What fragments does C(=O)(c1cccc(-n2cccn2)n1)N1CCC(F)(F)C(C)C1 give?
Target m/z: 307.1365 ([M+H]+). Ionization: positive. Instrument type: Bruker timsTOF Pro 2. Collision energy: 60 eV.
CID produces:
data:
  90.0344: 26
  117.0451: 100
  142.0403: 2
  143.0480: 8
  144.0560: 34
Collision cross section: 169.2
